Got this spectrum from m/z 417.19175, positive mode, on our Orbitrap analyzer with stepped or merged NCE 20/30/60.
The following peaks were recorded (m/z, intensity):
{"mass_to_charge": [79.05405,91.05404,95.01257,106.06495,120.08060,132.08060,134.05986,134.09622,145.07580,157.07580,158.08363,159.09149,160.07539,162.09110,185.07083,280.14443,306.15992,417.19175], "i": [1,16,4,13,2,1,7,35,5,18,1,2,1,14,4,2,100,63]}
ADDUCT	[M+H]+
FORMULA	C24H24N4O3
RDBE	15
GROUPS	amide; benzene ring; furan; imidazole
SMILES	CCN(C(=O)Cn1c(C(C)NC(=O)c2ccco2)nc2ccccc21)c1ccccc1
